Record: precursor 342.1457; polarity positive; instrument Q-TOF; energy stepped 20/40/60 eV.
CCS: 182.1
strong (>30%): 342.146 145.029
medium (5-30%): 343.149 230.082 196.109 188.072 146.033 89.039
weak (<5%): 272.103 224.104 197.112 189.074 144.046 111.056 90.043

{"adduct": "[M+H]+", "neutral_mass": "341.1376", "formula": "C18H19N3O4", "smiles": "CC(C)c1nnc(C2CN(C(=O)c3cc4ccccc4o3)CCO2)o1"}
